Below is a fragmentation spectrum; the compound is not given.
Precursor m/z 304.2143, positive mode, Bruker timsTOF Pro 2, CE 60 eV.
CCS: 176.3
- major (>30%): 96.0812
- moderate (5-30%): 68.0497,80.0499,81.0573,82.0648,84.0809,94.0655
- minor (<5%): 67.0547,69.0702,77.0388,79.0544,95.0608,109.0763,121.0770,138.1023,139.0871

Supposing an [M+H]+ ion, M works out to 304.2143 - 1.0073 = 303.2070 Da.
Candidates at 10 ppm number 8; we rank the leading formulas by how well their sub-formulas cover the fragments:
C16H25N5O +3.7 ppm, 100%
C13H26FN5O2 -0.1 ppm, 98%
C14H30N3O2P -1.8 ppm, 98%
Consensus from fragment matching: C16H25N5O (+3.7 ppm error, RDBE 7).
Assign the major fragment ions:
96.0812 C6H10N+, loss of C10H16N4O
94.0655 C6H8N+, loss of C10H18N4O
84.0809 C5H10N+, loss of C11H16N4O
82.0648 C5H8N+, loss of C11H18N4O
81.0573 C5H7N+, loss of C11H19N4O
80.0499 C5H6N+, loss of C11H20N4O
68.0497 C4H6N+, loss of C12H20N4O
Rough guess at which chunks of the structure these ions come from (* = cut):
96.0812 *CC1CCCN1C*
94.0655 *CC1CCCN1C*
68.0497 *C1CCCN1*
Verdict: CC(C)Cc1nc(CN2CCCC2Cn2cc(C)cn2)no1 (formula C16H25N5O).
